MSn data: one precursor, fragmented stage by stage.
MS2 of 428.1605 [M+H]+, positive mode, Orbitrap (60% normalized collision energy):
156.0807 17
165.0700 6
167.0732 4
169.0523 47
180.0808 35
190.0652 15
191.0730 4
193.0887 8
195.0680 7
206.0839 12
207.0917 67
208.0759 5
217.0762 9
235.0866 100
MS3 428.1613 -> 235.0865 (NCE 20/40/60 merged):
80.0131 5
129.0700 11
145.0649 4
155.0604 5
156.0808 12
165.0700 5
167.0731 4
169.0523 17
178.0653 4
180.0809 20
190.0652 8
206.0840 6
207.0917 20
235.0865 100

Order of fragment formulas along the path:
C25H22N3O4+ -(C10H11NO3)-> C15H11N2O+
Q: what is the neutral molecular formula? C25H21N3O4
Molecular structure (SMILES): O=C(Cn1nc(-c2cccc3ccccc23)ccc1=O)NC(Cc1ccccc1)C(=O)O
